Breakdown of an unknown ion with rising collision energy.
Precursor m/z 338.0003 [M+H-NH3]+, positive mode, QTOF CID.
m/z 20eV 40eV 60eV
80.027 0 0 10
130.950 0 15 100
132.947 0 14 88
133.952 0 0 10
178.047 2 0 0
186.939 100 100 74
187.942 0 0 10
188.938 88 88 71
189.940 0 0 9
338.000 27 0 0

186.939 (C6H4BrO2+) is most intense at low collision energy but is overtaken by 130.950 (C4H4Br+) at high collision energy.
Q: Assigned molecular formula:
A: C12H14BrF3N2O2
Q: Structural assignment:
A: Cc1cc(Br)oc1C(=O)N1CC(N)CCC1C(F)(F)F
